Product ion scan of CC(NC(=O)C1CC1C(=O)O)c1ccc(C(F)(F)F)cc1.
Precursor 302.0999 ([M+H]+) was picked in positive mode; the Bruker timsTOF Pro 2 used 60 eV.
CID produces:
- s (>30%): 133.045, 153.052
- m (5-30%): 127.035 [C7H5F2+]
- w (<5%): 77.039, 104.062 [C8H8+], 151.038
Ion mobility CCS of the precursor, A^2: 170.8
